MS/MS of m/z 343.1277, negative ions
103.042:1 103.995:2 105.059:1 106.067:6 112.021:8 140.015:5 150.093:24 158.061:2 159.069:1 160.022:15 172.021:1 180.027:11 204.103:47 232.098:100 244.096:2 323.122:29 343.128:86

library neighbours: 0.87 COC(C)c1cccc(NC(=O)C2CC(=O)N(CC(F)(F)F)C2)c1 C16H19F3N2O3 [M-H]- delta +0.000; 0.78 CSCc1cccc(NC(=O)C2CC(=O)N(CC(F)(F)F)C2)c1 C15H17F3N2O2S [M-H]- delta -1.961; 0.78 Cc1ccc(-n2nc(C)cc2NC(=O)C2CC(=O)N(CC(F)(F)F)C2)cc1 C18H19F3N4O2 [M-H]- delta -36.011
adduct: [M-H]-
candidate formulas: C16H19F3N2O3 (+0.6 ppm), C15H30Cl2O2S (+1.8 ppm), C15H25N2O3PS (+7.6 ppm); 71 CHNOPSFCl formulas within 10 ppm
formula: C16H19F3N2O3
precursor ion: C16H18F3N2O3-
fragments: 323.122 C16H17F2N2O3-, 232.098 C13H14NO3-, 204.103 C12H14NO2-
groups: amide; lactam; benzene ring; trifluoromethyl
smiles: C1C(=O)N(CC(F)(F)F)CC1C(=O)Nc1cccc(COCC)c1
instrument: Bruker timsTOF Pro 2
collision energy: 20/40/60 eV combined
ccs: 184.4
